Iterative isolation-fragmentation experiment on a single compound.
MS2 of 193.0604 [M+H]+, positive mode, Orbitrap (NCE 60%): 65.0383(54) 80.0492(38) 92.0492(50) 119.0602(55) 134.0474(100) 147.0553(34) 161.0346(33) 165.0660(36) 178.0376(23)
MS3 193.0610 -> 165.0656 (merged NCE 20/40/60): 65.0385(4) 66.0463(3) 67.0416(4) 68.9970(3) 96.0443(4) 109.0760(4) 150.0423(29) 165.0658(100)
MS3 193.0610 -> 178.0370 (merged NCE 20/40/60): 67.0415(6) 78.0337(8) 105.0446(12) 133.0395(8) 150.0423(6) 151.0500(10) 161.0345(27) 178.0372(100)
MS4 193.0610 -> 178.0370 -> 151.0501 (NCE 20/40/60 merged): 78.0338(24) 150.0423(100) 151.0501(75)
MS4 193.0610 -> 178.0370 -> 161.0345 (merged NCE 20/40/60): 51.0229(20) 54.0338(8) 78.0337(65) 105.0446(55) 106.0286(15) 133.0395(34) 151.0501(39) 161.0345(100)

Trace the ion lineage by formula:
C9H9N2O3+ -(CO)-> C8H9N2O2+
C9H9N2O3+ -(CH3)-> C8H6N2O3+ -(HO)-> C8H5N2O2+
Q: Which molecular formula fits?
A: C9H8N2O3
Q: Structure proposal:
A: Cn1ncc2c(O)cc(C(=O)O)cc21
Q: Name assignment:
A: 4-hydroxy-1-methyl-1H-indazole-6-carboxylic acid
